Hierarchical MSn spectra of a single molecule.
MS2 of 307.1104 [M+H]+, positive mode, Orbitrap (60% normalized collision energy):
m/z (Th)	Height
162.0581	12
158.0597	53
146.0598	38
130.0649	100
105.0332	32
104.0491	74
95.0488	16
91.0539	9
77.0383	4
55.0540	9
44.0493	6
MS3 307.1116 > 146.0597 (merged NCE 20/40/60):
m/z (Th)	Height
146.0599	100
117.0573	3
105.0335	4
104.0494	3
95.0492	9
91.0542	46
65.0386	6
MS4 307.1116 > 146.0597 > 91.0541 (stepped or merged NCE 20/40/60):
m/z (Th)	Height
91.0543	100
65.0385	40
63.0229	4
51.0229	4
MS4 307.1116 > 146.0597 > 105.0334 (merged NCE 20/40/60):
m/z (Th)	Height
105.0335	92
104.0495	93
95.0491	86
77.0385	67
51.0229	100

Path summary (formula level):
C15H19N2O3S+ -(C6H11NO2S)-> C9H8NO+ -(C2HNO)-> C7H7+
C15H19N2O3S+ -(C6H11NO2S)-> C9H8NO+ -(C2H3N)-> C7H5O+
1. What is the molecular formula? C15H18N2O3S
2. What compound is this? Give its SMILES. o1c(CN(C)C2CCS(=O)(=O)C2)cnc1-c1ccccc1
